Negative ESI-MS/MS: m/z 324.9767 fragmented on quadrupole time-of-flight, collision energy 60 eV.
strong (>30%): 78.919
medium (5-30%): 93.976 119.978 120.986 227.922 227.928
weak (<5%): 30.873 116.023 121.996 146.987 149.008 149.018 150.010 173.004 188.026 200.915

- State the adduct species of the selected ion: [M-H]-
- Formula: C11H11BrN4OS
- Which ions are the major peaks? 227.922 C6H3BrN3S-; 146.987 C6HN3S-; 78.919 Br-
- So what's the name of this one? (4S)-4-({6-bromothieno[3,2-d]pyrimidin-4-yl}amino)-1-methylpyrrolidin-2-one
- In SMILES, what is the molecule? C1(=O)CC(Nc2ncnc3cc(Br)sc23)CN1C
